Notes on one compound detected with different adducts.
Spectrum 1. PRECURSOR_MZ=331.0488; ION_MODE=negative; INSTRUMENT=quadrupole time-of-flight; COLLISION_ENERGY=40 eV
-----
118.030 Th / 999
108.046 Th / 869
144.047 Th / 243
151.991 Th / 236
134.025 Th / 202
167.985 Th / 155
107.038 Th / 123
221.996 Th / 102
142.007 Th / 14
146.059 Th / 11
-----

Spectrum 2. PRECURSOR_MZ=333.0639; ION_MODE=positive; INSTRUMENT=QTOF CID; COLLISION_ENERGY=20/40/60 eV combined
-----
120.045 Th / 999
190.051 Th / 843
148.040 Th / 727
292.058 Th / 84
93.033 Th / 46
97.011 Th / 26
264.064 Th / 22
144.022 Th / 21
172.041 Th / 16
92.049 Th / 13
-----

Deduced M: 332.0561 from 331.0488 as [M-H]-, 332.0566 from 333.0639 as [M+H]+.
Based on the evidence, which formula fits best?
C16H13ClN2O4
Fragment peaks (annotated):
from the [M-H]- precursor, 151.991 C7H3ClNO-; 144.047 C9H6NO-; 134.025 C7H4NO2-; 118.030 C7H4NO-; 108.046 C6H6NO-
Propose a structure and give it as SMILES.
O=C(CC1Oc2ccccc2NC1=O)Nc1ccc(O)c(Cl)c1
